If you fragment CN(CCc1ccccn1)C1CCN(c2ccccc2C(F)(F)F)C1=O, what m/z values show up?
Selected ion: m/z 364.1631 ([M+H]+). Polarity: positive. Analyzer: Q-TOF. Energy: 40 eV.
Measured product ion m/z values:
Minor, up to 5%: 200.0684, 208.0570, 106.0660, 223.1046
Moderate, 5 to 30%: 72.0814, 172.0373
Major, over 30%: 271.1059, 243.1108
